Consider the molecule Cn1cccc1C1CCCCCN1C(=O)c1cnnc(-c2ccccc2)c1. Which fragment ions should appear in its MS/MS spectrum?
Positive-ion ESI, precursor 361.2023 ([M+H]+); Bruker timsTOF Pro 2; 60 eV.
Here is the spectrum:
[
	77.0393		21 "C6H5+"
	94.0658		69 "C6H8N+"
	96.0816		8 "C6H10N+"
	104.0505		9 "C7H6N+"
	108.0451		9
	108.0813		18 "C7H10N+"
	117.0577		11 "C8H7N+"
	120.0813		9 "C8H10N+"
	127.0547		100
	130.0658		37 "C9H8N+"
	155.0611		25 "C10H7N2+"
	156.0687		66 "C10H8N2+"
	157.0763		87 "C10H9N2+"
	158.0747		11
	183.0917		11
]
CCS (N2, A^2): 184.9
